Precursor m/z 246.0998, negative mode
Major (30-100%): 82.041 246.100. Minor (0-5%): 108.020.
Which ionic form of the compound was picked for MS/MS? [M-H]-
Neutral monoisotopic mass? 247.1069
Possible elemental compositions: C11H13N5O2 (+0.6 ppm), C8H17ClF3N3 (+3.1 ppm), C8H14FN5O3 (-4.0 ppm), C9H18N3O3P (-6.1 ppm); 10 CHNOPSFCl formulas within 10 ppm
Best-fit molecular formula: C11H13N5O2
What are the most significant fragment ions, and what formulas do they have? 108.020 C4H2N3O-; 82.041 C3H4N3-
In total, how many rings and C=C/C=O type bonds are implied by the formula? 8
Inferred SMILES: COc1ncccc1CNC(=O)Nc1cn[nH]c1
MS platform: Bruker timsTOF Pro 2
CE: 20 eV
CCS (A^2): 160.3
